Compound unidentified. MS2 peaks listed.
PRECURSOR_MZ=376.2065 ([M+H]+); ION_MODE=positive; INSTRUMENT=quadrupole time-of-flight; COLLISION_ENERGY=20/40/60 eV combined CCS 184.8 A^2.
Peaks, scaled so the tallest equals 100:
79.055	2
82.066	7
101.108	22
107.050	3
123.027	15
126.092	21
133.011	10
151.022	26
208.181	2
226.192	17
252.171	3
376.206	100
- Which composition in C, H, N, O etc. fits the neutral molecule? C20H29N3O2S
- Structure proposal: CN1CCN(C(=O)CC2CCN(C(=O)C3CC3c3ccsc3)CC2)CC1
